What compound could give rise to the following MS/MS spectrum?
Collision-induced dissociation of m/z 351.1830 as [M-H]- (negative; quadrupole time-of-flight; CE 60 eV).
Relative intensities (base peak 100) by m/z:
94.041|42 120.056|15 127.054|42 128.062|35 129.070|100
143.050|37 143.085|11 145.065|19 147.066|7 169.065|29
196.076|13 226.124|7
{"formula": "C20H24N4O2", "smiles": "O=C(NC1CCN(c2cccnn2)CC1)C1(O)CCc2ccccc2C1"}
